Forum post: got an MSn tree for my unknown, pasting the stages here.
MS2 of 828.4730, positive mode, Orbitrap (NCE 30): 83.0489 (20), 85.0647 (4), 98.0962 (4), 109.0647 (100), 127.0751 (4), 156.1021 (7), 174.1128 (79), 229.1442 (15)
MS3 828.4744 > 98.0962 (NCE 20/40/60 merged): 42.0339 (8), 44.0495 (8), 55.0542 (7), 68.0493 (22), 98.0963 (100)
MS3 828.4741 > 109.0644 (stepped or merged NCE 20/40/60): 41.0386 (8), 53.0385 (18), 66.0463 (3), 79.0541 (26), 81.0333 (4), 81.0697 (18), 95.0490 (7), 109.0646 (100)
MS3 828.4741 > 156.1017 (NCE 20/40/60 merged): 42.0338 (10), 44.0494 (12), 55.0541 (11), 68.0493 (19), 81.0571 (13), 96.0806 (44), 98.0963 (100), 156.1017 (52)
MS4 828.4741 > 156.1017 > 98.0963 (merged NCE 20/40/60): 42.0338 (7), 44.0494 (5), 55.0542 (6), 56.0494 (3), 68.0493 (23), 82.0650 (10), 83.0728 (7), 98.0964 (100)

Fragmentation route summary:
C42H70NO15+ -(C36H58O15)-> C6H12N+
C42H70NO15+ -(C35H61NO14)-> C7H9O+
C42H70NO15+ -(C34H56O13)-> C8H14NO2+ -(C2H2O2)-> C6H12N+
{"adduct": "[M+H]+", "formula": "C42H69NO15", "class": "Carbohydrates and carbohydrate conjugates", "smiles": "COC1C(OC(C)=O)CC(=O)OC(C)CC=CC=CC(O)C(C)CC(CC=O)C1OC1OC(C)C(OC2CC(C)(O)C(OC(=O)CC(C)C)C(C)O2)C(N(C)C)C1O", "name": "josamycin"}
